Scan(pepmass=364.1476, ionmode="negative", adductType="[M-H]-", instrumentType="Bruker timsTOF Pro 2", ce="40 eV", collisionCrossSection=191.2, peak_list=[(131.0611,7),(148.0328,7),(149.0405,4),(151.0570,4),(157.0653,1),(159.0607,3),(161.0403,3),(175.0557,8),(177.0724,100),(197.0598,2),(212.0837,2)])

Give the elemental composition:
C21H20FN3O2
Any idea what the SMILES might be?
Cn1c(CNC(=O)C2CC23CCOc2ccc(F)cc23)nc2ccccc21
